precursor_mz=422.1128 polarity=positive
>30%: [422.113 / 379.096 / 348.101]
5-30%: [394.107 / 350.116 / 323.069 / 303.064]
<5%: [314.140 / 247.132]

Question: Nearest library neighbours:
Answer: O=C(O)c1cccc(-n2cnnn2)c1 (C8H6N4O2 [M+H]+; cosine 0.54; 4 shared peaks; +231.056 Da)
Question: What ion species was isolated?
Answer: [M+H]+
Question: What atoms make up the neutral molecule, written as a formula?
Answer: C20H16ClN7O2
Question: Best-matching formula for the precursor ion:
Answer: C20H17ClN7O2+
Question: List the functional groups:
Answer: carboxylic acid, benzene ring, pyrimidine, aryl chloride
Question: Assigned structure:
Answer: CN(CC(=O)O)c1ncc(-c2nnnn2-c2ccccc2)c(-c2ccc(Cl)cc2)n1
Question: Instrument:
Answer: Orbitrap ID-X
Question: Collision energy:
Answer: NCE 20%
